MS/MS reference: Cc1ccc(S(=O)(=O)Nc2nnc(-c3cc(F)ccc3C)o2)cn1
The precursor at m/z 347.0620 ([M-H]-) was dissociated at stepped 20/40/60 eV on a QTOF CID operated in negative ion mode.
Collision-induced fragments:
peak_mz      Int.         label
92.051       0.20
103.969      0.05
108.046      0.02
132.058      0.08
156.013      0.31         C6H6NO2S-
191.049      0.06
196.019      1.00
347.062      0.64         C15H12FN4O3S-
Ion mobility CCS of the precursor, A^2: 179.7
